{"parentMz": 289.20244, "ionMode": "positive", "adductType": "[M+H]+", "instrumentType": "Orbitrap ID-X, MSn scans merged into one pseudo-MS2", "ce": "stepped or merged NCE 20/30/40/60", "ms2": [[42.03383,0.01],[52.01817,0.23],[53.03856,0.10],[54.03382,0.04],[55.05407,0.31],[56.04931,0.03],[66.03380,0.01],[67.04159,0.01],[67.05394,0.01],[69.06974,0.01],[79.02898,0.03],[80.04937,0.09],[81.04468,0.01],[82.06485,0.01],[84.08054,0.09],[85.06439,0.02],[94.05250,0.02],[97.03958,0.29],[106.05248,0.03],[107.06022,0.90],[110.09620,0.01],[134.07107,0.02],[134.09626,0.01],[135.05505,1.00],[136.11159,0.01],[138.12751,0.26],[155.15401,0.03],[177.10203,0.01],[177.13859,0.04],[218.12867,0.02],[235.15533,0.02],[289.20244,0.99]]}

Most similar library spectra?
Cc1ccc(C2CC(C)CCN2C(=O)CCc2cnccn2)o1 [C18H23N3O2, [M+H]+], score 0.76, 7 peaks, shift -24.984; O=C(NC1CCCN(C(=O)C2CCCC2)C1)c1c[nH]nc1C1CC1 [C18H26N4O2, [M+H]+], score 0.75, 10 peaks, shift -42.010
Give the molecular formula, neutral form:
C16H24N4O
Annotated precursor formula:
C16H25N4O+
Which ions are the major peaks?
135.05505 C7H7N2O+; 107.06022 C6H7N2+; 55.05407 C4H7+
Structurally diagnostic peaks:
84.08054 = tetrahydropyridinium (piperidine type)
Which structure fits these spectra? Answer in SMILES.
O=C(CCc1cnccn1)NC1CCN(CC2CC2)CC1
